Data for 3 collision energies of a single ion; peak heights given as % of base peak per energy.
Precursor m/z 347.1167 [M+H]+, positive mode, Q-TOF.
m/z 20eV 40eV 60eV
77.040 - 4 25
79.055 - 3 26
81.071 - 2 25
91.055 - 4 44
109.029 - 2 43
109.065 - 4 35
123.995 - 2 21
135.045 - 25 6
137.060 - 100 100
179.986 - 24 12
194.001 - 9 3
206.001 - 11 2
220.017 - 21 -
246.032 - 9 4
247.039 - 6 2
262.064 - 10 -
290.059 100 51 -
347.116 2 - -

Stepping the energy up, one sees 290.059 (C15H13ClNO3+) lose its lead to 137.060 (C8H9O2+).
Identify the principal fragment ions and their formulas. 290.059 C15H13ClNO3+, 220.017 C11H7ClNO2+, 206.001 C10H5ClNO2+, 179.986 C8H3ClNO2+, 137.060 C8H9O2+, 135.045 C8H7O2+, 123.995 C6H3ClN+, 109.065 C7H9O+. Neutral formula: C18H19ClN2O3. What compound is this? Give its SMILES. CC(C)c1ccoc1C(=O)Nc1ccc(Cl)c(C(=O)NC2CC2)c1.
